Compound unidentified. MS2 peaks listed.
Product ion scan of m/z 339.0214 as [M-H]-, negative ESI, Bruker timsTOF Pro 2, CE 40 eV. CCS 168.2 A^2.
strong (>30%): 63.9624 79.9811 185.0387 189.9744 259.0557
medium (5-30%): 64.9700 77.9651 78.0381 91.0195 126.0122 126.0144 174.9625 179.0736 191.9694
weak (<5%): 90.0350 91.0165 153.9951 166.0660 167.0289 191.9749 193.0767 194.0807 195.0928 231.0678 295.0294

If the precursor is [M-H]-, then M = 339.0214 + 1.0073 = 340.0287 Da.
Formula: C14H13ClN2O4S, +0.6 ppm, RDBE 9 (one of 132 candidates at 10 ppm).
Subformula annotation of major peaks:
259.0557 C13H11N2O2S-, loss of CHClO2
189.9744 C6H5ClNO2S-, loss of C8H7NO2
185.0387 C7H9N2O2S-, loss of C7H3ClO2
79.9811 H2NO2S-, loss of C14H10ClNO2
77.9651 NO2S-, loss of C14H12ClNO2
64.9700 HO2S-, loss of C14H11ClN2O2
63.9624 O2S-, loss of C14H12ClN2O2
These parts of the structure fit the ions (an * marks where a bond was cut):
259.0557 *c1ccc(*)c(S(=O)(=O)NC(C)c2ccccn2)c1
189.9744 *NS(=O)(=O)c1cc(*)ccc1Cl
185.0387 *S(=O)(=O)NC(C)c1ccccn1
79.9811 *NS(*)(=O)=O
The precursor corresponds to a C14H13ClN2O4S species with structure CC(NS(=O)(=O)c1cc(C(=O)O)ccc1Cl)c1ccccn1.
